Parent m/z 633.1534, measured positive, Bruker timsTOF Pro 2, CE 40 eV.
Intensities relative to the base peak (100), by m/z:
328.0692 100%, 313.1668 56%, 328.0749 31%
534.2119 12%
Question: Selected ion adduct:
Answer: [2M+Na]+
Question: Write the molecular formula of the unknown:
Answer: C14H15N3O3S
